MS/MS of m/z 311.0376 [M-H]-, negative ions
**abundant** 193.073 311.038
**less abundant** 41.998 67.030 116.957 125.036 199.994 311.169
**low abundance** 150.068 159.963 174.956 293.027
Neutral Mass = 312.0448
Formula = C12H13ClN4O2S
Fragments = 199.994 C8H7ClNOS-; 193.073 C8H9N4O2-; 125.036 C5H5N2O2-; 116.957 C4H2ClS-; 67.030 C3H3N2-; 41.998 CNO-
Diagnostic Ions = 41.998 = cyanate
Groups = amide; thiophene; pyrazole; aryl chloride
Smiles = CC(Cn1cccn1)(NC(=O)c1cscc1Cl)C(N)=O
Name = 2-[(4-chlorothiophen-3-yl)formamido]-2-methyl-3-(1H-pyrazol-1-yl)propanamide
Instrument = Orbitrap ID-X
Collision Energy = NCE 20%
